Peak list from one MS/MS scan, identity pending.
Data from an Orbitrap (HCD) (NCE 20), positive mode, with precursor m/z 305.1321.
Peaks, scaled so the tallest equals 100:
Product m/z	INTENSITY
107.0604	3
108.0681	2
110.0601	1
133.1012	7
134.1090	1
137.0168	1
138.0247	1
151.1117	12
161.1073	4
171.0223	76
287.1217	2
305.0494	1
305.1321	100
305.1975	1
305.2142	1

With [M+H]+ as the ion type, we get M = 305.1321 - 1.0073 = 304.1248.
Even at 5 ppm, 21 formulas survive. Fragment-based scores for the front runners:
C16H20N2O2S +0.9 ppm, 100%
C13H21FN2O3S -2.9 ppm, 100%
C11H15F3N6O -3.7 ppm, 97%
Tied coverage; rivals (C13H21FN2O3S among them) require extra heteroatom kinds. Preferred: C16H20N2O2S, +0.9 ppm, RDBE 8.
Peak-by-peak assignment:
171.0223 C6H7N2O2S+, loss of C10H14
133.1012 C10H13+, loss of C6H8N2O2S
107.0604 C6H7N2+, loss of C10H14O2S
The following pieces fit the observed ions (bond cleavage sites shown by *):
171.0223 *S(=O)(=O)NCc1ccccn1
133.1012 *c1c(C)c(C)cc(C)c1C
107.0604 *NCc1ccccn1
Compound: Cc1cc(C)c(C)c(S(=O)(=O)NCc2ccccn2)c1C; Formula: C16H20N2O2S
Exact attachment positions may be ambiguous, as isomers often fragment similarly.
